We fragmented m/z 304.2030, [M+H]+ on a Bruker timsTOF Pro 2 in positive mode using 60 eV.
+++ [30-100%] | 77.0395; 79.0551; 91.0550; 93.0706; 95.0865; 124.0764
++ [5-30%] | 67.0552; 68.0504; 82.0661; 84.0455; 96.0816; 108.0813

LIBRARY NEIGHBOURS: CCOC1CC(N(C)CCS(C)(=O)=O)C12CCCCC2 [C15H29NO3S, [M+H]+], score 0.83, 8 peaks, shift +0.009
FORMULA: C17H25N3O2
FRAGMENTS: 124.0764 C7H10NO+, 93.0706 C7H9+, 91.0550 C7H7+, 79.0551 C6H7+, 77.0395 C6H5+
RDBE: 7
SMILES: C12CCC(CC3(CC3)C1)N2C(=O)NCCc1nc(C)oc1C
